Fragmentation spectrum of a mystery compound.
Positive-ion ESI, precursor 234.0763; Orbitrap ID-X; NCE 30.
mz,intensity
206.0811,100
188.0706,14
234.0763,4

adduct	[M+H]+
neutral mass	233.0688
precursor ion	C12H12NO4+
formula	C12H11NO4
smiles	COc1cc2ccc(C(=O)O)nc2cc1OC
